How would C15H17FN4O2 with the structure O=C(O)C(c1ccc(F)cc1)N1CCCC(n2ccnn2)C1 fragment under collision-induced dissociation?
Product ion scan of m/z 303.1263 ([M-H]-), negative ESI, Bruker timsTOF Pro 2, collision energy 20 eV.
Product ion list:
> 30 %: [231.130]
5–30 %: [109.045, 150.072]
≤ 5 %: [148.056, 176.088, 229.114]
